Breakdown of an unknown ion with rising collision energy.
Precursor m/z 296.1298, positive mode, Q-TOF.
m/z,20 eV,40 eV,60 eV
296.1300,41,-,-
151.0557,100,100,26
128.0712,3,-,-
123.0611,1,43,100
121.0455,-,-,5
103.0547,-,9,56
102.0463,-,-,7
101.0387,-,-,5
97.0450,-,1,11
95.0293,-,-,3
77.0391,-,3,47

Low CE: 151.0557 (C9H8FO+) most intense. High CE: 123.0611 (C8H8F+) most intense.
What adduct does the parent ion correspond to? [M+H]+
Which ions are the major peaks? 151.0557 C9H8FO+, 123.0611 C8H8F+, 103.0547 C8H7+, 77.0391 C6H5+
Formula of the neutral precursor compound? C15H18FNO4
What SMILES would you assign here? Cc1cc(C(=O)N2CCC(O)(C(=O)O)CC2)cc(C)c1F
